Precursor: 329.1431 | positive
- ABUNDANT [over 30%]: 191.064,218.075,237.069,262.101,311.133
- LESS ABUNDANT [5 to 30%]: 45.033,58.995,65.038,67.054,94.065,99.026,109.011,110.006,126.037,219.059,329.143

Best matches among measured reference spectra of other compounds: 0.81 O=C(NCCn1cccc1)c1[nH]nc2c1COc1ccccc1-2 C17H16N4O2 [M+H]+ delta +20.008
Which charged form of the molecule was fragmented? [M+H]+
Exact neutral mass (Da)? 328.1358
What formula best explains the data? C17H20N4OS
Which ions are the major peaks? 311.133 C17H19N4S+; 262.101 C13H16N3OS+; 219.059 C11H11N2OS+; 218.075 C11H12N3S+; 191.064 C10H11N2S+; 109.011 C6H5S+; 94.065 C6H8N+; 65.038 C5H5+
RDBE: 10
Key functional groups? amide; thiazole
Any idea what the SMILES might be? CC(C)c1sc(-n2cccc2)nc1C(=O)NCCn1cccc1
MS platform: Orbitrap ID-X, MSn scans merged into one pseudo-MS2
Which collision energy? NCE 20/30/40/60 merged
